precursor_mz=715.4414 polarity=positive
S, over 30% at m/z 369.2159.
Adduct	[2M+Na]+
Formula	C20H30N2O3
Instrument	Bruker timsTOF Pro 2
Collision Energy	20/40/60 eV combined
Ccs	269.3
